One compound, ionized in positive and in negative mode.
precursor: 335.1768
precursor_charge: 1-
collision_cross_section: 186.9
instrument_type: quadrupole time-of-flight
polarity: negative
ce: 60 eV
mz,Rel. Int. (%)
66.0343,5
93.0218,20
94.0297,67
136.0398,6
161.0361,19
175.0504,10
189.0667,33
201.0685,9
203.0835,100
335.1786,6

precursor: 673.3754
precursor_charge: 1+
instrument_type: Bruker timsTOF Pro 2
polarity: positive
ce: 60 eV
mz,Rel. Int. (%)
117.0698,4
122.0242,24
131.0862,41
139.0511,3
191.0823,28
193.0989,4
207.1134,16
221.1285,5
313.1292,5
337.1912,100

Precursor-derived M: 336.1841 from 335.1768 as [M-H]-; 336.1841 from 673.3754 as [2M+H]+.
{"formula": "C21H24N2O2", "fragments": "from the [2M+H]+ precursor, 337.1912 C21H25N2O2+, 207.1134 C11H15N2O2+, 191.0823 C10H11N2O2+, 131.0862 C10H11+, 122.0242 C6H4NO2+", "smiles": "O=C(c1cc[nH]c(=O)c1)N1CCCC1CC1CCCc2ccccc21"}
